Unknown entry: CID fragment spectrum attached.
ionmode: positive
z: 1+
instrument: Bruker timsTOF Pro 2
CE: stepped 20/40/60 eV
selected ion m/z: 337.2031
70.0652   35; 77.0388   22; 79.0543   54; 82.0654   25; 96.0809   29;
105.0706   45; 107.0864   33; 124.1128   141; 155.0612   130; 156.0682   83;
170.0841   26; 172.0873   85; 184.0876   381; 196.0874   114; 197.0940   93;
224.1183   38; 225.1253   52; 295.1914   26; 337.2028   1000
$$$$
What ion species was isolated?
[M+H]+
Exact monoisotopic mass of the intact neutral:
336.1950
Which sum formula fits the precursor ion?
C20H25N4O+
For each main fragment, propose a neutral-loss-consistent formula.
184.0876 C11H10N3+; 155.0612 C10H7N2+; 124.1128 C8H14N+
State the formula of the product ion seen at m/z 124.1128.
C8H14N+
Name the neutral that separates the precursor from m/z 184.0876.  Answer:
C9H15NO
Key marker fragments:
70.0652 = pyrrolinium (proline/pyrrolidine immonium)
Write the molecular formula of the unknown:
C20H24N4O
Unsaturation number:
11
Functional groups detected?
amide, aniline nitrogen, benzene ring, pyrrolidine, pyrimidine
Output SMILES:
c1(-c2ccccc2)nccc(N2CCCC2C2CCCN2C(C)=O)n1
